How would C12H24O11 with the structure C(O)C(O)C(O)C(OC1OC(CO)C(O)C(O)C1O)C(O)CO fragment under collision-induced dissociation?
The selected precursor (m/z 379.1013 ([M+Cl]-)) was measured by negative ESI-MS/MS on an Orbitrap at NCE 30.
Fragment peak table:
{"peak_list": [[59.0133,57,"C2H3O2-"],[71.0133,40,"C3H3O2-"],[89.0238,100,"C3H5O3-"],[101.0238,41,"C4H5O3-"],[113.0238,30,"C5H5O3-"],[119.0343,49,"C4H7O4-"],[179.0552,58,"C6H11O6-"],[343.1234,52,"C12H23O11-"]]}
